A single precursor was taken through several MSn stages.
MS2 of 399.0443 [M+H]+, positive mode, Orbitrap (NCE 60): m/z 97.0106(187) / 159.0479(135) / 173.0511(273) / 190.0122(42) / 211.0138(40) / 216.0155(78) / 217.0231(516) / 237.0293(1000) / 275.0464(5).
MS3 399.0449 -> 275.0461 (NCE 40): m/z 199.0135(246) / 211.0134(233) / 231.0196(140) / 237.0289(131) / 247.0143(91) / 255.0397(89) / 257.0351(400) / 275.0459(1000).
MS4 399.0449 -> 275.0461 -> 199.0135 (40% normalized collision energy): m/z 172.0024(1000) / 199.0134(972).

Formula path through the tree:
C17H14F3N2O2S2+ -(C6H4OS)-> C11H10F3N2OS+ -(C3H5FO)-> C8H5F2N2S+
{"formula": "C17H13F3N2O2S2", "smiles": "O=C(Cc1cccs1)OC1CN(c2nc3c(C(F)(F)F)cccc3s2)C1"}
